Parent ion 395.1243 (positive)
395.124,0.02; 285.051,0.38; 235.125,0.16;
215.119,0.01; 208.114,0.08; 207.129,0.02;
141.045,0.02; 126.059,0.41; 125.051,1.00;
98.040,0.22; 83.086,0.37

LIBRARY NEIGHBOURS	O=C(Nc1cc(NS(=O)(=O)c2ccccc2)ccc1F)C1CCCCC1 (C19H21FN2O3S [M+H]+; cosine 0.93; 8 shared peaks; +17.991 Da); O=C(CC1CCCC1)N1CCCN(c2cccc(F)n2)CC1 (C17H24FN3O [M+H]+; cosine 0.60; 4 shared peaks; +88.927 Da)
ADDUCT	[M+H]+
NEUTRAL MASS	394.1163
CANDIDATE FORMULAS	C19H20F2N2O3S (+1.9 ppm), C13H25F2O9P (-8.6 ppm), C17H28ClO4PS (+9.1 ppm), C9H22ClF2N8O3P (-9.9 ppm), C13H27FO8S2 (+9.9 ppm); 181 CHNOPSFCl formulas within 10 ppm
FORMULA	C19H20F2N2O3S
FRAGMENTS	285.051 C12H11F2N2O2S+, 235.125 C13H16FN2O+, 208.114 C12H15FNO+, 125.051 C6H6FN2+, 83.086 C6H11+
GROUPS	amide; aniline nitrogen; sulfonamide; benzene ring; aryl fluoride
SMILES	O=C(Nc1cc(NS(=O)(=O)c2cccc(F)c2)ccc1F)C1CCCCC1
NAME	N-[2-fluoro-5-(3-fluorobenzenesulfonamido)phenyl]cyclohexanecarboxamide
INSTRUMENT	Bruker timsTOF Pro 2
COLLISION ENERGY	40 eV
CCS	200.1
